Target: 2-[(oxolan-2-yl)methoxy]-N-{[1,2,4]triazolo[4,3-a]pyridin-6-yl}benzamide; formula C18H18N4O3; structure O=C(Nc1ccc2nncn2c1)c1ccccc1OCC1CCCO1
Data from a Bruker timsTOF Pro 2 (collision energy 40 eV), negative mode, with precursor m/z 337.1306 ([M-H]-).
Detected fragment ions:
[
m=93.034 h=66 [C6H5O-]
m=131.026 h=4
m=133.052 h=26 [C6H5N4-]
m=159.031 h=100 [C7H3N4O-]
m=217.111 h=11
m=224.070 h=5
m=253.073 h=67 [C13H9N4O2-]
]
CCS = 182.1
